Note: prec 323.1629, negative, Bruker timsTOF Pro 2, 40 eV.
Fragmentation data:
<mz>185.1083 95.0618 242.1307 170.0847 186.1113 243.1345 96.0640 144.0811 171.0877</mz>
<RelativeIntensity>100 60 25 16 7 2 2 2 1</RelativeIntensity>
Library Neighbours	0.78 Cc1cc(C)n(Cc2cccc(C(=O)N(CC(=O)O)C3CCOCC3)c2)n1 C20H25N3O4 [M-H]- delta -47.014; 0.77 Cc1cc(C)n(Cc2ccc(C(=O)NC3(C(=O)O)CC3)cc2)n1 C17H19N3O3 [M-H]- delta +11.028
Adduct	[M-H]-
Candidate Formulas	C17H20N6O (+1.0 ppm), C17H28N2S2 (+2.4 ppm), C16H30ClFOS (+3.7 ppm), C15H25N4O2P (-4.1 ppm), C17H25FN2OS (+9.3 ppm); 34 CHNOPSFCl formulas within 10 ppm
Formula	C17H20N6O
Fragments	242.1307 C14H16N3O-, 185.1083 C12H13N2-, 95.0618 C5H7N2-
Smiles	c1c(C)nn(Cc2ccc(C(=O)N(C)Cc3nnc[nH]3)cc2)c1C
